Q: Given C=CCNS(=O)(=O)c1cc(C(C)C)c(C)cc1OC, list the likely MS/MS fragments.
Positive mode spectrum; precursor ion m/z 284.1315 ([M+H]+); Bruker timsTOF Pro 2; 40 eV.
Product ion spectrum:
strong (>30%): 105.070 [C8H9+]
medium (5-30%): 77.039 [C6H5+] 79.054 91.054 [C7H7+] 93.070 [C7H9+] 103.055 [C8H7+] 121.065 [C8H9O+] 133.065 133.102 [C10H13+] 148.089 [C10H12O+]
weak (<5%): 136.088 151.112 [C10H15O+]
